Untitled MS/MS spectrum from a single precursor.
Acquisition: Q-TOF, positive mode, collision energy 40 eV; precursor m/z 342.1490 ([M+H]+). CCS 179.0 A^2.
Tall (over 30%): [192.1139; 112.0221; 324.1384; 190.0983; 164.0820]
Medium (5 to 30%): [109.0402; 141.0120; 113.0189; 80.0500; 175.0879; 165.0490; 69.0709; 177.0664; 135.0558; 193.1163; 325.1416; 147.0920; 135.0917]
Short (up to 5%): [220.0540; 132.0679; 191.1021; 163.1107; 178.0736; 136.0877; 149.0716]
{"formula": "C15H23N3O4S", "groups": "carboxylic acid; sulfonamide; piperidine; imidazole", "name": "2-(1-cyclobutylmethanesulfonylpiperidin-4-yl)-4-methyl-1H-imidazole-5-carboxylic acid", "smiles": "Cc1nc(C2CCN(S(=O)(=O)CC3CCC3)CC2)[nH]c1C(=O)O"}
